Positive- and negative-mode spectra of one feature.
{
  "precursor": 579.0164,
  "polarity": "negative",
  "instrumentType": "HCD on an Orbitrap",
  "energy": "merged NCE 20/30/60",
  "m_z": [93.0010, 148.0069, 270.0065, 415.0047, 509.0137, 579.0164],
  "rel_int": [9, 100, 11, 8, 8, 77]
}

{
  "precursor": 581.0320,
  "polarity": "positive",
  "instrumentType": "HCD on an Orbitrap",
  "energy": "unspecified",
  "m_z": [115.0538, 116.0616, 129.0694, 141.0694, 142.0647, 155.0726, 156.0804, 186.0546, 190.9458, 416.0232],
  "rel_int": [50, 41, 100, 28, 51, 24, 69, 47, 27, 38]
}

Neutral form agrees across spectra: 580.0237 from 579.0164 as [M-H]-, 580.0247 from 581.0320 as [M+H]+.
Elemental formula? C23H18Cl2F4N2O5S
Main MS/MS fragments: from the [M-H]- precursor, 509.0137 C22H16Cl2FN2O5S-, 148.0069 C4H6NO3S-, 93.0010 C2H5O2S-
Canonical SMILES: c1c(C2(C(F)(F)F)CC(c3ccc4c(c3)COC43CN(C(=O)CS(C)(=O)=O)C3)=NO2)cc(Cl)c(F)c1Cl
Name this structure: Sarolaner
